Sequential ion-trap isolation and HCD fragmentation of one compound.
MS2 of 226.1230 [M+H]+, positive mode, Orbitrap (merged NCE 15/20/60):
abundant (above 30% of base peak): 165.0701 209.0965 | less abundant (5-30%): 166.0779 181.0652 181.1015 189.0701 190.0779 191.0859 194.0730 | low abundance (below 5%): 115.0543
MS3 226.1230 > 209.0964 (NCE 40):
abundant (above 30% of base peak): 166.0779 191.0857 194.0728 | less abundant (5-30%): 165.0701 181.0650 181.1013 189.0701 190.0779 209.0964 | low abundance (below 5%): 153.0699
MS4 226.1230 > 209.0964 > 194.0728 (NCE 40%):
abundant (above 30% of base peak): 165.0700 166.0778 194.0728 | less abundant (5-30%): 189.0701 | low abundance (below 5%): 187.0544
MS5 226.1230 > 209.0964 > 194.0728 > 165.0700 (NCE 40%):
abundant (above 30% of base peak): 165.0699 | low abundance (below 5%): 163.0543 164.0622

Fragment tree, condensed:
C15H16NO+ -(H3N)-> C15H13O+ -(CH3)-> C14H10O+ -(CHO)-> C13H9+
Question: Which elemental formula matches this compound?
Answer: C15H15NO
Question: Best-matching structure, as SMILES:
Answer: NC1CC1c1ccc(-c2cccc(O)c2)cc1
Question: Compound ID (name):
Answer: OG-L002
